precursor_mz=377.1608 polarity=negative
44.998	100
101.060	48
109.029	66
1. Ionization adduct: [M-H]-
2. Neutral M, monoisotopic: 378.1679
3. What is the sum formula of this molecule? C20H26O7
4. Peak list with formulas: 109.029 C6H5O2-; 101.060 C5H9O2-; 44.998 CHO2-
5. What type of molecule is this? Gamma butyrolactones
6. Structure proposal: CC1CC2OCC3(O)CCC(O)C(C14CC(c1ccoc1)OC4=O)C23CO
7. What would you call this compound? challenge-201
8. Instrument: Orbitrap ID-X
9. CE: 60% (normalized)
